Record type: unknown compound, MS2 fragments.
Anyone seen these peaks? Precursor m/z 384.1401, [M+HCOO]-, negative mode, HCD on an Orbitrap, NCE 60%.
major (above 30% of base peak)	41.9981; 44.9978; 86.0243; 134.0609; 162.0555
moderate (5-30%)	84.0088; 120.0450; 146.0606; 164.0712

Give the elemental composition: C15H21N3O6. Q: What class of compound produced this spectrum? Benzene and substituted derivatives / Benzoic acids and derivatives. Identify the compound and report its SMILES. O=C(NCCO)c1cc(C(=O)NCCO)cc(C(=O)NCCO)c1.
